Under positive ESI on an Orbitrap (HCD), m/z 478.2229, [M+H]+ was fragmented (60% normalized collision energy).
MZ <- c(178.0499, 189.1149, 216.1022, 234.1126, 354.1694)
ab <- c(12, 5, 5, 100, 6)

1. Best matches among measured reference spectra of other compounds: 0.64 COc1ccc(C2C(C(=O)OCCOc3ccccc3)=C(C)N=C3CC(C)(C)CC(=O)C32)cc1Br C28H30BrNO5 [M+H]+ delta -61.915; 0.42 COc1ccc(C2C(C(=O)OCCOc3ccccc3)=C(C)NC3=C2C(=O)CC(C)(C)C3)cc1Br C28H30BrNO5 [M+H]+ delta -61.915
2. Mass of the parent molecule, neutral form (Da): 477.2151
3. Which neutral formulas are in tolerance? C17H36FN3O9S (0.0 ppm), C28H31NO6 (+1.0 ppm), C19H33F5N3O3P (-4.9 ppm); 96 CHNOPSFCl formulas within 5 ppm
4. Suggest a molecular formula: C28H31NO6
5. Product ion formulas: 354.1694 C21H24NO4+, 234.1126 C13H16NO3+, 216.1022 C13H14NO2+, 189.1149 C12H15NO+
6. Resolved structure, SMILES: COc1ccc(C2C(C(=O)OCCOc3ccccc3)=C(C)NC3=C2C(=O)CC(C)(C)C3)cc1O
